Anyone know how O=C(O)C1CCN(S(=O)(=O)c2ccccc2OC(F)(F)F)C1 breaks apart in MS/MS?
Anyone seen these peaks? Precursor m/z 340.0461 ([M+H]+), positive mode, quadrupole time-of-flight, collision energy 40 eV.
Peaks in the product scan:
mz=95.0300; y=1000
mz=224.9839; y=658; assignment=C7H4F3O3S+
mz=111.0250; y=429
mz=158.0185; y=366
mz=158.9921; y=276
mz=123.0363; y=195; assignment=C3H9NO2S+
mz=75.0237; y=63
mz=92.0268; y=61
mz=83.0301; y=52
mz=118.0473; y=48
mz=161.0222; y=45
mz=115.0020; y=43
mz=294.0411; y=38; assignment=C11H11F3NO3S+
mz=93.0341; y=36
mz=242.0798; y=35
mz=74.0157; y=34
